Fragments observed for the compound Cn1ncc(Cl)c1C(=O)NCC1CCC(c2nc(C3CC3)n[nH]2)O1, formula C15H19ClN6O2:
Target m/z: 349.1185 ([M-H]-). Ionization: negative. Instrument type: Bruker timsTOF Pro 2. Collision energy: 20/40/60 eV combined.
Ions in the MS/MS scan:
72.971 5
84.008 3 C3H2NO2-
87.995 15
115.006 12 C4H4ClN2-
148.088 51 C8H10N3-
200.023 16 C7H7ClN3O2-
215.093 3 C11H11N4O-
233.104 50 C11H13N4O2-
331.107 6 C15H16ClN6O-
349.119 100 C15H18ClN6O2-
CCS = 180.3
